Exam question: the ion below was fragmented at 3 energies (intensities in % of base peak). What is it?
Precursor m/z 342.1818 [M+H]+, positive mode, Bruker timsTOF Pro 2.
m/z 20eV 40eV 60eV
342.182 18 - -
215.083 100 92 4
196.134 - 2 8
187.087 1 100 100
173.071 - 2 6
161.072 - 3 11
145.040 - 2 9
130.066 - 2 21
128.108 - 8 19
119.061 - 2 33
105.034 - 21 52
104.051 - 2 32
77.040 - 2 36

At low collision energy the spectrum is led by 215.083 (C12H11N2O2+); at high energy, 187.087 (C11H11N2O+) takes over.
- For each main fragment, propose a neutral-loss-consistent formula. 215.083 C12H11N2O2+; 187.087 C11H11N2O+; 161.072 C9H9N2O+; 128.108 C7H14NO+; 119.061 C7H7N2+; 105.034 C7H5O+; 104.051 C7H6N+; 77.040 C6H5+
- Which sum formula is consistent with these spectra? C19H23N3O3
- Can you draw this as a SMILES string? O=C(CCCc1nnc(-c2ccccc2)o1)N1CCOC2CCCC21
